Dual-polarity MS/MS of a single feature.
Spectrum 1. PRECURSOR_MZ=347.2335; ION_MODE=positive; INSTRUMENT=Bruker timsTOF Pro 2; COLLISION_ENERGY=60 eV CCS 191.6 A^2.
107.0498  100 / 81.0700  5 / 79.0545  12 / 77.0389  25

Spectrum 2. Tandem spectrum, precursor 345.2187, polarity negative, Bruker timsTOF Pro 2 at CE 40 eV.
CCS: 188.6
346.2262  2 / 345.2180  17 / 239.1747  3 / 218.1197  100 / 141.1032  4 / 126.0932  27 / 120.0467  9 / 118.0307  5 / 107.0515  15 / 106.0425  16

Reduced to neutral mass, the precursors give 346.2262 from 347.2335 as [M+H]+, 346.2260 from 345.2187 as [M-H]-.
Composition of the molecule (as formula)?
C20H30N2O3
Assigned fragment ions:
from the [M+H]+ precursor, 107.0498 C7H7O+; 81.0700 C6H9+; 79.0545 C6H7+; 77.0389 C6H5+
Putative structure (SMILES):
O=C(CN(Cc1cccc(O)c1)C1CCC(O)CC1)NC1CCCC1
